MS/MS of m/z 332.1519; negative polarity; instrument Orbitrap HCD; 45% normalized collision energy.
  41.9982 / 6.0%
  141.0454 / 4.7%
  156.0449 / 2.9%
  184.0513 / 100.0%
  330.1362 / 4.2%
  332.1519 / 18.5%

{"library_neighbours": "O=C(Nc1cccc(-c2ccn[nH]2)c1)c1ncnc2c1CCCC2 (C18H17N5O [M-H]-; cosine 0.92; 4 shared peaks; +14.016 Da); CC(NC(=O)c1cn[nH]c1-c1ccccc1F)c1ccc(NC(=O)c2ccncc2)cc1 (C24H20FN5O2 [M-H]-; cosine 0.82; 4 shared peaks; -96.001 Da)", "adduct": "[M-H]-", "candidate_formulas": "C19H19N5O (+0.6 ppm), C16H28FNOS2 (-1.4 ppm), C12H25F2NO7 (-2.2 ppm), C9H25F2N7S2 (+3.3 ppm), C10H25ClFN5O4 (+3.8 ppm); 19 CHNOPSFCl formulas within 5 ppm", "formula": "C19H19N5O", "fragments": "184.0513 C10H6N3O-; 141.0454 C9H5N2-; 41.9982 CNO-", "groups": "amide, benzene ring, pyridine, pyrrolidine, pyrazole", "smiles": "c1ccc(-c2ccn[nH]2)cc1NC(=O)c1ccc(N2CCCC2)nc1"}
